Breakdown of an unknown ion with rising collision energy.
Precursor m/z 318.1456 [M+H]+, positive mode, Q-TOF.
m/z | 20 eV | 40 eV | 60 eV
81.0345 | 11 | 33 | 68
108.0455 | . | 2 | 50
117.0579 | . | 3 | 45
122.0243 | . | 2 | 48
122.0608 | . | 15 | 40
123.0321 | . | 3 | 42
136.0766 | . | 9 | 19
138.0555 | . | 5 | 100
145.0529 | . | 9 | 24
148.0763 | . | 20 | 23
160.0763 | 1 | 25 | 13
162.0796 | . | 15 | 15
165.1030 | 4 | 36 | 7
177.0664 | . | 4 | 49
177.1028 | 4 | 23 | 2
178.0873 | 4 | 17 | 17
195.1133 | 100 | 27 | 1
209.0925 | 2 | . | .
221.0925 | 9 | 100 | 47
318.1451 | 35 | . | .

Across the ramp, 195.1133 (C10H15N2O2+) is the base peak at the low end and 138.0555 (C7H8NO2+) at the high end.
Annotated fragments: 221.0925 C11H13N2O3+, 195.1133 C10H15N2O2+, 178.0873 C10H12NO2+, 177.1028 C10H13N2O+, 177.0664 C9H9N2O2+, 165.1030 C9H13N2O+, 162.0796 C9H10N2O+, 160.0763 C10H10NO+
Which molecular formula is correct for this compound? C16H19N3O4
Candidate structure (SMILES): COc1ccc(C2OCCC2NC(=O)NCc2ccco2)cn1
